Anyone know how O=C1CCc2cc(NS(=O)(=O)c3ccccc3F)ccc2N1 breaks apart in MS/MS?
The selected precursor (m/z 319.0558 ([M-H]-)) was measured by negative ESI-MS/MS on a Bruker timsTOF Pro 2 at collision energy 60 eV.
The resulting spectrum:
HIGH, 30-100%	160.064, 161.072, 205.077, 233.071
MID, 5-30%	95.030, 117.046, 132.045, 133.041, 133.053, 159.057, 166.067, 178.053, 190.065, 191.060, 192.082, 193.077, 204.069, 207.056, 232.064
LOW, 0-5%	91.019
CCS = 171.7
